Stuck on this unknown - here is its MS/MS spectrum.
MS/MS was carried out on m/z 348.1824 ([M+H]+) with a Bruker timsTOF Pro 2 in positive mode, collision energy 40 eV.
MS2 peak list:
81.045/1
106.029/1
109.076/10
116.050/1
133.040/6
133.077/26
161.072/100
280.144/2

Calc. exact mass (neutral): 347.1746. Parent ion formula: C20H22N5O+. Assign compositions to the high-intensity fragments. 161.072 C9H9N2O+, 133.077 C8H9N2+, 133.040 C7H5N2O+, 109.076 C6H9N2+. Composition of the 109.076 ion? C6H9N2+. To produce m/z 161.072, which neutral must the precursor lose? C11H13N3. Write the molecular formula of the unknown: C20H21N5O. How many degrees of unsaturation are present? 13. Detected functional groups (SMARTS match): amide; benzene ring; pyridine; pyrazole. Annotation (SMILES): O=C(c1cccnc1NCCCn1cccn1)N1CCc2ccccc21.
